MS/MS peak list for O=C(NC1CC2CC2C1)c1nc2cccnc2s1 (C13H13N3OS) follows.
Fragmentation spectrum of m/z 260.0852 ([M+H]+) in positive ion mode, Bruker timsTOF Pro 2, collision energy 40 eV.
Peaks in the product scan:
strong (>30%): 137.0174 [C6H5N2S+]
medium (5-30%): 79.0542 [C6H7+] 81.0700 [C6H9+] 103.0295 139.0139
weak (<5%): 110.0065
